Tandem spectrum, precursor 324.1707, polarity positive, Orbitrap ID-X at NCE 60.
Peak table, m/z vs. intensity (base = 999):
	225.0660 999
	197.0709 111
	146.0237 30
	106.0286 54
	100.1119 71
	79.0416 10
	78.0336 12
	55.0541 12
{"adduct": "[M+H]+", "formula": "C19H21N3O2", "smiles": "O=C(Nc1ccccc1C(=O)N1CCCCCC1)c1ccncc1"}
